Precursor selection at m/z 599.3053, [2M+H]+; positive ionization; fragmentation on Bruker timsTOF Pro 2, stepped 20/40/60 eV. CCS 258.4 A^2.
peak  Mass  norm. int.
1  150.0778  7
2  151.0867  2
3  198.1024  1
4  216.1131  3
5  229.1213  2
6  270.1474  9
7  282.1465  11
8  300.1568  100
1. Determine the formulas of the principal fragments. 300.1568 C14H18N7O+; 282.1465 C14H16N7+; 270.1474 C13H16N7+; 150.0778 C6H8N5+
2. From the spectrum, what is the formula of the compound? C14H17N7O
3. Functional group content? pyrazole, pyrimidine
4. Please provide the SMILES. Cc1cc(NC2CCOC2c2ccnn2C)n2ncnc2n1
